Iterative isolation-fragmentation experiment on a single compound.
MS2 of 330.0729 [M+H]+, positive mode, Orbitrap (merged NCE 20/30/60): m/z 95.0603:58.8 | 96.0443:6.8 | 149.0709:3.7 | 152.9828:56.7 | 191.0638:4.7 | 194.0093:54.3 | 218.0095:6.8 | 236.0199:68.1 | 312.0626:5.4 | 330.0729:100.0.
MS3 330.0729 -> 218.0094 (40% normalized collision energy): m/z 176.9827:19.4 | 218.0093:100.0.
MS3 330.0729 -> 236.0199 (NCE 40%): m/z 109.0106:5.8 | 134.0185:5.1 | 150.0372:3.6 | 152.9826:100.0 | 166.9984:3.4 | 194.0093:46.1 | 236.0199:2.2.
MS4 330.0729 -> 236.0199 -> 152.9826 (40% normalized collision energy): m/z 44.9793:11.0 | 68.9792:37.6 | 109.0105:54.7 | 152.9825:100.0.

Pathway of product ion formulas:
C16H16N3OS2+ -(C5H8N2O)-> C11H8NS2+
C16H16N3OS2+ -(C5H6N2)-> C11H10NOS2+
1. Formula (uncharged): C16H15N3OS2
2. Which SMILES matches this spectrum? Cc1nc(-c2cccs2)c(CCC(=O)Nc2ccccn2)s1
